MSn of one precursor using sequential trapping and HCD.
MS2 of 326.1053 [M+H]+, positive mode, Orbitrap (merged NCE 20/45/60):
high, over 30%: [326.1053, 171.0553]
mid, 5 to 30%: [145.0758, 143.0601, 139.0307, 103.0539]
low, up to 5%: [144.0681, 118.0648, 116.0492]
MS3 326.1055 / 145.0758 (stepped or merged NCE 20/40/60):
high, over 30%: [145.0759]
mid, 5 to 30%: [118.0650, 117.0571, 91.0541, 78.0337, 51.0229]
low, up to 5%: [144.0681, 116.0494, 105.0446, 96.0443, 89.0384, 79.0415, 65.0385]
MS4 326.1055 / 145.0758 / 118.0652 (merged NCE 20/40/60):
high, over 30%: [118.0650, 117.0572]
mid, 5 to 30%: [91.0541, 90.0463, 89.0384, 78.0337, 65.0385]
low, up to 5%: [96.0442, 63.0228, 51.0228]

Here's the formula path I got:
C18H17ClN3O+, minus C9H8ClNO gives C9H9N2+, minus CHN gives C8H8N+
FORMULA: C18H16ClN3O
SMILES: O=C(NCCc1ccc(Cl)cc1)c1cccn1-c1cccnc1
NAME: N-[2-(4-CHLOROPHENYL)ETHYL]-1-(PYRIDIN-3-YL)-1H-PYRROLE-2-CARBOXAMIDE
